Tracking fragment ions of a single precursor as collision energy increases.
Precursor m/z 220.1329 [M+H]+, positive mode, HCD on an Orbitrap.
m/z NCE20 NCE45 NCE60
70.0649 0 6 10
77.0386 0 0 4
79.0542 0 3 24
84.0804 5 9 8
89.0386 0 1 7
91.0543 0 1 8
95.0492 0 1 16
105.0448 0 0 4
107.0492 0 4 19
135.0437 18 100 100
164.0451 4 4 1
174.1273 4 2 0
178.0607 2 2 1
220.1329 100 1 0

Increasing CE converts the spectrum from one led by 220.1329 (C13H18NO2+) to one led by 135.0437 (C8H7O2+).
Q: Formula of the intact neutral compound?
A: C13H17NO2
Q: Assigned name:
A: 3-(piperidin-1-ylmethyl)benzoic acid
Q: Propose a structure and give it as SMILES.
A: O=C(O)c1cccc(CN2CCCCC2)c1
